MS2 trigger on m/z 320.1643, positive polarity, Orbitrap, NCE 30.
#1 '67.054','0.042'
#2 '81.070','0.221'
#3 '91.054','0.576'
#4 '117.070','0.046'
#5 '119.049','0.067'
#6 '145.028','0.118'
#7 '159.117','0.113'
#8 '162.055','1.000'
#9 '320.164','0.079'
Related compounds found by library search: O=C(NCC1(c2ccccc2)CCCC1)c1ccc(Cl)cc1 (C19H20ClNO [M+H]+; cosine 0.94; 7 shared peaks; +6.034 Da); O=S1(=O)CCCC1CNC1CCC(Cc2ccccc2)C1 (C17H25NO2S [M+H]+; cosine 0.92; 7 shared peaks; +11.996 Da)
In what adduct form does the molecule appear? [M+H]+
Possible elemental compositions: C13H22F5NO2 (-0.1 ppm), C21H21NO2 (-0.6 ppm), C16H22ClN5 (+2.0 ppm), C14H21N7S (-2.8 ppm); 16 CHNOPSFCl formulas within 5 ppm
Formula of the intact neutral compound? C21H21NO2
Proposed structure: O=C(NCC1(c2ccccc2)CCCC1)c1cc2ccccc2o1
Name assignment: N-[(1-phenylcyclopentyl)methyl]-1-benzofuran-2-carboxamide
